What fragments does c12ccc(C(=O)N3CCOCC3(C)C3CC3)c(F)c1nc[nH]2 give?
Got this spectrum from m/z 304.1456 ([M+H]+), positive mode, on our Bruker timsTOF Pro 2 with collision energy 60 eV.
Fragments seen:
(136.0432 100) C7H5FN2+;(135.0356 54) C7H4FN2+;(163.0313 51) C8H4FN2O+;(150.0588 30);(108.0236 23);(149.0512 15);(137.0514 15) C7H6FN2+;(163.0411 12);(131.0609 7);(81.0153 7);(163.0672 6);(170.0728 5);(188.0835 5);(158.0726 5);(129.0476 4);(119.0596 4) C7H7N2+;(157.0738 3);(115.0314 3);(77.0275 3).
Ion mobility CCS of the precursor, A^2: 178.1
